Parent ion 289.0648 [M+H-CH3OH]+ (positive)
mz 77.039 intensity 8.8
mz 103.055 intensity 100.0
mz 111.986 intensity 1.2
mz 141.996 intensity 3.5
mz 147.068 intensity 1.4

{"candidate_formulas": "C15H16N2O4S (+2.1 ppm), C18H15F3S (-2.9 ppm), C12H20ClF3O2S (+4.0 ppm), C9H19Cl2FN4O3 (+6.0 ppm), C21H11F3 (+7.7 ppm); 78 CHNOPSFCl formulas within 10 ppm", "formula": "C15H16N2O4S", "fragments": "141.996 C5H4NO2S+; 103.055 C8H7+; 77.039 C6H5+", "diagnostic_ions": "77.039 = phenyl", "smiles": "COC(C)(C(=O)NCc1nc(C(=O)O)cs1)c1ccccc1", "instrument": "Bruker timsTOF Pro 2", "collision_energy": "40 eV", "ccs": "166.3"}
